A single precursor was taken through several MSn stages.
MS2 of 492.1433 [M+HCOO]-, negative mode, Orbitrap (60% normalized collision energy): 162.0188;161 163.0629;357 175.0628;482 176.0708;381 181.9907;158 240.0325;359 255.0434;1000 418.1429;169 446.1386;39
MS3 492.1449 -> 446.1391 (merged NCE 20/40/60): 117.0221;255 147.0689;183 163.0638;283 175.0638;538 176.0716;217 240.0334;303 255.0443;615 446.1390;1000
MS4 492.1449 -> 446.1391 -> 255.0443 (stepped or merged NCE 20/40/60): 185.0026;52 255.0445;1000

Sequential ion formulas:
C22H26N3O8S- -(CH2O2)-> C21H24N3O6S- -(C11H13NO2)-> C10H11N2O4S-
Suggest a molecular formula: C21H25N3O6S. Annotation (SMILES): CCC1Oc2ccc(S(=O)(=O)N3CCC(C(=O)NCc4ccco4)CC3)cc2NC1=O. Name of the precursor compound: 1-[(2-ETHYL-3-OXO-3,4-DIHYDRO-2H-1,4-BENZOXAZIN-6-YL)SULFONYL]-N-[(FURAN-2-YL)METHYL]PIPERIDINE-4-CARBOXAMIDE.
